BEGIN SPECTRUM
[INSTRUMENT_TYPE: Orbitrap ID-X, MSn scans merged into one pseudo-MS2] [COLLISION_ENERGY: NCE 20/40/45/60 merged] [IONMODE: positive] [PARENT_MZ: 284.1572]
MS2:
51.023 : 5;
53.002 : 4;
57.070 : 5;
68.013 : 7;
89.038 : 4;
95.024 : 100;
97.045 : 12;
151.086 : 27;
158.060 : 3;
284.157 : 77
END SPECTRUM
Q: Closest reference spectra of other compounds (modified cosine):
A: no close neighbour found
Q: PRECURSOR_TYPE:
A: [M+H]+
Q: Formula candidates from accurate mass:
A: C9H25N5OS2 (-0.5 ppm), C14H19F2N3O (+1.1 ppm), C11H20F3N3O2 (-3.0 ppm), C12H24F2NO2P (-4.8 ppm); 8 CHNOPSFCl formulas within 5 ppm
Q: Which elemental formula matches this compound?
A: C14H19F2N3O
Q: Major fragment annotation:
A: 151.086 C8H11N2O+, 97.045 C6H6F+, 95.024 C4H3N2O+
Q: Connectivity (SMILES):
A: CC(C)Cn1cc(C(=O)N2CC3(C2)CC(F)(F)C3)cn1
